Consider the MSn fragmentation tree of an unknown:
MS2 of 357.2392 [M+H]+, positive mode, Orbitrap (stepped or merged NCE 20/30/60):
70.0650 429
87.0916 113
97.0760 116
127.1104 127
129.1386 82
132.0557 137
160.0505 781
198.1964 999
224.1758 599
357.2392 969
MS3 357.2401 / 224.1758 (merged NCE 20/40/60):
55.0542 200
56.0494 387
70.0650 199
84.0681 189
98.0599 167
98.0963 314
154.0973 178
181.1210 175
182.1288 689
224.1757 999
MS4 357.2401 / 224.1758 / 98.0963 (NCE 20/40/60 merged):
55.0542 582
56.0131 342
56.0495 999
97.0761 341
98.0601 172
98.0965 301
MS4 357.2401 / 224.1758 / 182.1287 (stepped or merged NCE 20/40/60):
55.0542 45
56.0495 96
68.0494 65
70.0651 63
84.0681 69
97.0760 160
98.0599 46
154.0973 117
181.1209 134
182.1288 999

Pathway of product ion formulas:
C19H29N6O+, minus C7H7N3 gives C12H22N3O+, minus C6H10N2O gives C6H12N+
C19H29N6O+, minus C7H7N3 gives C12H22N3O+, minus C3H6 gives C9H16N3O+
- From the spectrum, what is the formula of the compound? C19H28N6O
- Identify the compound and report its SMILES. CC(C)N1CCN(C2CCN(C(=O)Nc3cnn4ccccc34)C2)CC1
